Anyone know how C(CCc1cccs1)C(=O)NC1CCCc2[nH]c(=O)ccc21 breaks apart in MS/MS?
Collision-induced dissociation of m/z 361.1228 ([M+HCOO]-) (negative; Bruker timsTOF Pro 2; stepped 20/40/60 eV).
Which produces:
strong (>30%): 146.061 [C9H8NO-]
medium (5-30%): 116.050 [C8H6N-] 144.046 [C9H6NO-] 168.045 315.117 [C17H19N2O2S-]
